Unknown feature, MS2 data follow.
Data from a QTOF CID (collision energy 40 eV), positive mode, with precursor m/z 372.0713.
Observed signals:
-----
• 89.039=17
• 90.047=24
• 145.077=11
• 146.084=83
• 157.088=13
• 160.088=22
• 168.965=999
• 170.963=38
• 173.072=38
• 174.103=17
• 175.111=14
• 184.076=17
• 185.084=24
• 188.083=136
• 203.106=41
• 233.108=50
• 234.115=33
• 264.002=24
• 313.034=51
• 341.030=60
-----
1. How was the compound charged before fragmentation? [M+H]+
2. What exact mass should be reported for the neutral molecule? 371.0633
3. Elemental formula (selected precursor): C18H19BrN3O+
4. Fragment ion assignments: 188.083 C10H10N3O+, 168.965 C7H6Br+, 146.084 C9H10N2+
5. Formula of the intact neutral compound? C18H18BrN3O
6. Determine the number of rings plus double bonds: 11
7. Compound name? 2-({[(4-bromophenyl)methyl](methyl)amino}methyl)-7-methyl-4H-pyrido[1,2-a]pyrimidin-4-one
8. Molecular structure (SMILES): Cc1ccc2nc(CN(C)Cc3ccc(Br)cc3)cc(=O)n2c1
